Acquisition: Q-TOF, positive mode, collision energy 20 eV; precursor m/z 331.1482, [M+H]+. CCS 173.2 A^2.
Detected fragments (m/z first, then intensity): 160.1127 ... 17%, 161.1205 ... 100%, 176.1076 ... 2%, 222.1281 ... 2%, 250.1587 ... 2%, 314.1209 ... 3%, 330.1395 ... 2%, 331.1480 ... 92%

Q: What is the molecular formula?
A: C18H22N2O2S
Q: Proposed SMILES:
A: Cc1cc(C)c2c(c1)N(Cc1ccccc1S(N)(=O)=O)CCC2
